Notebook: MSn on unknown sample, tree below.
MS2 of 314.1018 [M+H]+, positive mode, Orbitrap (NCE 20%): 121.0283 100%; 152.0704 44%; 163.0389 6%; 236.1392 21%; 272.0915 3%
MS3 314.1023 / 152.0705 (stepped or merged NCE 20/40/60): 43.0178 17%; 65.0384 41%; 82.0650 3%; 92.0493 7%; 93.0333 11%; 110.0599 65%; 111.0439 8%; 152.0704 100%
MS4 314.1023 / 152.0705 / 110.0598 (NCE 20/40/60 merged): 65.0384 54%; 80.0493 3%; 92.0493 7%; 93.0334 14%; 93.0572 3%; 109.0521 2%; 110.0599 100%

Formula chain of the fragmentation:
C17H16NO5+, minus C9H6O3 gives C8H10NO2+, minus C2H2O gives C6H8NO+
Elemental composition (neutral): C17H15NO5
What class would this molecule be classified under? Phenylpropanoids and polyketides / Depsides and depsidones
Structure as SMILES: CC(=O)Nc1ccc(OC(=O)c2ccccc2OC(C)=O)cc1
State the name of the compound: Benorilate
